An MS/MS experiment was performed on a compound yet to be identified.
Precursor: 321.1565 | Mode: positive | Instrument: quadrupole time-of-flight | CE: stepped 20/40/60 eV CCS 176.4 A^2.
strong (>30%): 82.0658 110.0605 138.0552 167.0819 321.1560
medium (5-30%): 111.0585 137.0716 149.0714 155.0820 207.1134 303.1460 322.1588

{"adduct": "[M+H]+", "formula": "C15H20N4O4", "smiles": "CCc1nc(C)c(C(=O)NC2COCC2Oc2cnn(C)c2)o1"}
